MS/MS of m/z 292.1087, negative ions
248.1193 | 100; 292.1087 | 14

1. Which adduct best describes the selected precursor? [M-H]-
2. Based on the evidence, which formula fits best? C17H15N3O2
3. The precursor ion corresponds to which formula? C17H14N3O2-
4. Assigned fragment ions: 248.1193 C16H14N3-
5. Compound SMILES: Cc1nn(C)cc1C=Cc1ccc2cc(C(=O)O)ccc2n1
6. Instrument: Bruker timsTOF Pro 2
7. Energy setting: stepped 20/40/60 eV
8. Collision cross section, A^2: 181.9
